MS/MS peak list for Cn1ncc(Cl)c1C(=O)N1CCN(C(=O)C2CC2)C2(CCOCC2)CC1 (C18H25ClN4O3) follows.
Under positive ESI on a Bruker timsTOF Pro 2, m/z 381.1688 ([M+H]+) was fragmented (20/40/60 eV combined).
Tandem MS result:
[77.0394, 3] "C6H5+", [79.0551, 3] "C6H7+", [81.0709, 6] "C6H9+", [91.0549, 2] "C7H7+", [93.0708, 4] "C7H9+", [112.0769, 12] "C6H10NO+", [143.0014, 21] "C5H4ClN2O+", [185.0598, 10], [186.0439, 52] "C7H9ClN3O+", [203.0704, 21], [215.0703, 10], [271.0964, 100] "C11H16ClN4O2+", [283.0962, 11] "C12H16ClN4O2+", [313.1429, 4] "C14H22ClN4O2+", [381.1698, 16] "C18H26ClN4O3+".
CCS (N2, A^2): 180.9
